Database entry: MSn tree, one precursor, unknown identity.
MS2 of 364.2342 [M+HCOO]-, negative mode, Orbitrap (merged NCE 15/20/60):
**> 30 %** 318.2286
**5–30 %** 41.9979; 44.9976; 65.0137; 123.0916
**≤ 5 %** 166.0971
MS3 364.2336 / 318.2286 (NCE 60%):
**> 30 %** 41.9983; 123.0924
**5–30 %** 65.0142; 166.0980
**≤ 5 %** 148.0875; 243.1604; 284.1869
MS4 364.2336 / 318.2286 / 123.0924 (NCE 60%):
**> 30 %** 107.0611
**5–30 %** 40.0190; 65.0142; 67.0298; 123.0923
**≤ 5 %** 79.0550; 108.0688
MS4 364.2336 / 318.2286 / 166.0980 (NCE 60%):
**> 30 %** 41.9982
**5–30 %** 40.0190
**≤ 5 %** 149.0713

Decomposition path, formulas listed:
C18H30N5O3-, minus CH2O2 gives C17H28N5O-, minus C10H17N3O gives C7H11N2-
C18H30N5O3-, minus CH2O2 gives C17H28N5O-, minus C9H16N2 gives C8H12N3O-
{"formula": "C17H29N5O", "smiles": "CC1(C)CC(=NNC(=O)c2cc(C(C)(C)C)[nH]n2)CC(C)(C)N1"}
